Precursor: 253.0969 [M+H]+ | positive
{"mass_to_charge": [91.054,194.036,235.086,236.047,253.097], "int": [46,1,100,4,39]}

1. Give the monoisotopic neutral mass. 252.0899
2. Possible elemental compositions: C15H12N2O2 (-1.0 ppm), C10H13ClN6 (+2.4 ppm), C10H12F4N2O (+4.2 ppm); 11 CHNOPSFCl formulas within 5 ppm
3. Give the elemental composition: C15H12N2O2
4. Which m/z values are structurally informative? 91.054 = benzyl/tropylium
5. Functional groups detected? carboxylic acid; benzene ring; pyrazole
6. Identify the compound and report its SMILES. O=C(O)c1nn(Cc2ccccc2)c2ccccc12
7. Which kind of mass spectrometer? Orbitrap ID-X
8. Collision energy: NCE 15%
